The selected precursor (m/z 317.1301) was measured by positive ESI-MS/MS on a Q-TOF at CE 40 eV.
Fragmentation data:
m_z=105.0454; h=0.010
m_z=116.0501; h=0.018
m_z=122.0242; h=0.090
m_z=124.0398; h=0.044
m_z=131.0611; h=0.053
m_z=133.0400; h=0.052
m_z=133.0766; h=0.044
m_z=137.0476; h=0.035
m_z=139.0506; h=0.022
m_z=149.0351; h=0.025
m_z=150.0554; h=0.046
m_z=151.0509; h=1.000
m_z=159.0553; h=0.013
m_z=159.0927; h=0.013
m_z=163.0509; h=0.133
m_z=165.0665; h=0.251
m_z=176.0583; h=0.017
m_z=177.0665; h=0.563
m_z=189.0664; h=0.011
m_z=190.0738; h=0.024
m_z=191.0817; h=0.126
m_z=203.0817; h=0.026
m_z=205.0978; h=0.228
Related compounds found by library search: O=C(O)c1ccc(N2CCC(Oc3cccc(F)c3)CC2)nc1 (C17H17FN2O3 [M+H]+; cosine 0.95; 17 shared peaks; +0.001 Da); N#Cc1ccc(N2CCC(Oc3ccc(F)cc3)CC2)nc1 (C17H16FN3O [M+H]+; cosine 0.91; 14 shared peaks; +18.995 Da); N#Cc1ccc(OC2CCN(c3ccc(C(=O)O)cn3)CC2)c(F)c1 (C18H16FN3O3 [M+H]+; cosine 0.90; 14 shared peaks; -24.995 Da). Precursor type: [M+H]+. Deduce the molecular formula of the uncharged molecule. C17H17FN2O3. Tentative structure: O=C(O)c1ccc(N2CCC(Oc3ccc(F)cc3)CC2)nc1.
